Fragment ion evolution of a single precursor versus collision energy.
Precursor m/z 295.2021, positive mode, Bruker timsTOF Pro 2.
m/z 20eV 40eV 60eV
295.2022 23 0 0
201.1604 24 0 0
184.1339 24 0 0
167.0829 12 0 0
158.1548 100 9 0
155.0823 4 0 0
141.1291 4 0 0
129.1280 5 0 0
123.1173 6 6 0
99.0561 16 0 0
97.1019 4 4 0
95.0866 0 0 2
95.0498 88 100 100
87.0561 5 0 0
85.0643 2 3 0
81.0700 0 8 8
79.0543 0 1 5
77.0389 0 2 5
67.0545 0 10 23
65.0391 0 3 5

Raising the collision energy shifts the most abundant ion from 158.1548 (C9H20NO+) to 95.0498 (C6H7O+).
{"adduct": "[M+H]+", "fragments": "201.1604 C10H21N2O2+; 184.1339 C10H18NO2+; 167.0829 C8H11N2O2+; 158.1548 C9H20NO+; 99.0561 C4H7N2O+; 95.0498 C6H7O+; 67.0545 C5H7+", "formula": "C16H26N2O3", "smiles": "N(C(=O)NCC1CCOC1C(C)(C)C)C(C)c1ccco1"}
